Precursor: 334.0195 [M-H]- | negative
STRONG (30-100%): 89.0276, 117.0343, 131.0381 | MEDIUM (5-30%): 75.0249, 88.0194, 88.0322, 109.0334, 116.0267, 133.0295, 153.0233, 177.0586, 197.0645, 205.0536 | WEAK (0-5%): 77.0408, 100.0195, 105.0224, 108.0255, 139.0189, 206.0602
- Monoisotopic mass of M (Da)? 335.0264
- Formula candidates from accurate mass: C15H10FNO5S (+1.2 ppm), C16H6FN5OS (-2.8 ppm), C16H12ClFNO2P (-3.1 ppm); 98 CHNOPSFCl formulas within 10 ppm
- What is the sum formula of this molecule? C15H10FNO5S
- What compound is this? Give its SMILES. O=C(O)c1ccc(NS(=O)(=O)c2cc3ccccc3o2)c(F)c1
- What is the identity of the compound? 4-(1-benzofuran-2-sulfonamido)-3-fluorobenzoic acid
- MS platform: Bruker timsTOF Pro 2
- Which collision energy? 60 eV
- Collision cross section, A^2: 172.7
